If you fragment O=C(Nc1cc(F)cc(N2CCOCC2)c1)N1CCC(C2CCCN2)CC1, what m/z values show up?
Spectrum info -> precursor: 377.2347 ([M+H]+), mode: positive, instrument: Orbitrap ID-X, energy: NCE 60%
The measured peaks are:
# short
163.030	149.051	67.054	109.101	176.038
# medium
155.154	45.034	205.077	136.112	181.134	177.046	178.054
# tall
179.062	223.088	138.128	70.065
